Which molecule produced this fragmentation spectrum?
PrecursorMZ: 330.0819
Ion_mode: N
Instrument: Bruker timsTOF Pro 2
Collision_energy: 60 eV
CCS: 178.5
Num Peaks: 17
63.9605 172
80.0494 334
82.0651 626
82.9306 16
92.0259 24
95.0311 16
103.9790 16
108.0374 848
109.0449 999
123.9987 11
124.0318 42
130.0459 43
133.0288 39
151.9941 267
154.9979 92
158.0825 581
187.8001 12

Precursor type [M-H]-; M(neutral) = 330.0819 + 1.0073 = 331.0892 Da.
Taking C14H18FNO5S from the 63 candidates at 10 ppm (+0.6 ppm error, RDBE 6).
Which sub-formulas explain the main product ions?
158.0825 C7H12NO3-, loss of C7H5FO2S
109.0449 C7H6F-, loss of C7H11NO5S
108.0374 C7H5F-, loss of C7H12NO5S
82.0651 C5H8N-, loss of C9H9FO5S
80.0494 C5H6N-, loss of C9H11FO5S
Each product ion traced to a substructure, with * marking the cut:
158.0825 *N1CCCC1(COC)C(=O)O
109.0449 *Cc1ccccc1F
108.0374 *Cc1ccccc1F
Formula C14H18FNO5S - structure COCC1(C(=O)O)CCCN1S(=O)(=O)Cc1ccccc1F.
